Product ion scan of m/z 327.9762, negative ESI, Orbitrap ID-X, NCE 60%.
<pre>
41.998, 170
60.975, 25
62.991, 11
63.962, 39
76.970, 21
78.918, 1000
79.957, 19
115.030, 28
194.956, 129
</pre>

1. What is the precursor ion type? [M-H]-
2. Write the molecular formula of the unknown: C11H12BrN3O2S
3. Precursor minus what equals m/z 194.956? C4H7NO2S
4. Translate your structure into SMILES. C[S+]([O-])CCNC(=O)c1ccc2c(Br)cnn2c1
